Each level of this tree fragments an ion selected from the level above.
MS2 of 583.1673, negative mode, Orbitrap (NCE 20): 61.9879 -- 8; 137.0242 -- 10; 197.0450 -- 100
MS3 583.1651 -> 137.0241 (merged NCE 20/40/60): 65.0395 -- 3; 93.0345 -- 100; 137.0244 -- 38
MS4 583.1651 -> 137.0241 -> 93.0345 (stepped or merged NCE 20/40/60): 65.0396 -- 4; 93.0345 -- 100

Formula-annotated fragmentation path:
C26H31O15- -(C19H26O12)-> C7H5O3- -(CO2)-> C6H5O-
1. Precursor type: [M-H]-
2. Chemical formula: C26H32O15
3. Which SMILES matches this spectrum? COc1cc(C(=O)OCC2(O)COC(OC3C(Oc4ccc(O)cc4)OC(CO)C(O)C3O)C2O)cc(OC)c1O
4. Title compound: Seguinoside F
